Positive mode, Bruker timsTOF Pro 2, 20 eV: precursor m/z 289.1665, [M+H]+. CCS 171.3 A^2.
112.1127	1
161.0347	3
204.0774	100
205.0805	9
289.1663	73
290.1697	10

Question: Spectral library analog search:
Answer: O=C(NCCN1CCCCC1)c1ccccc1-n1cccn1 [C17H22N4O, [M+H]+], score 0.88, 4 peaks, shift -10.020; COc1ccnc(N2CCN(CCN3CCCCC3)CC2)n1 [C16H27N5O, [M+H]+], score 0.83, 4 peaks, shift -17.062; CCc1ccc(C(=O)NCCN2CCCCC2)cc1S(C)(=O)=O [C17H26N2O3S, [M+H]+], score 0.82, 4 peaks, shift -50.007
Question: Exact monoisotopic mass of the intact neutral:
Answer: 288.1586
Question: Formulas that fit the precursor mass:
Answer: C7H22ClFN8O (+1.1 ppm), C15H20N4O2 (+2.1 ppm), C10H20F4N4O (+6.6 ppm), C14H24O6 (+6.7 ppm); 15 CHNOPSFCl formulas within 10 ppm
Question: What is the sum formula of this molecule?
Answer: C15H20N4O2
Question: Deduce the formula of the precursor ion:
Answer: C15H21N4O2+
Question: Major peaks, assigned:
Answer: 204.0774 C10H10N3O2+
Question: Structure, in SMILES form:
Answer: n1c(N)oc2ccc(C(=O)NCCN3CCCCC3)cc12
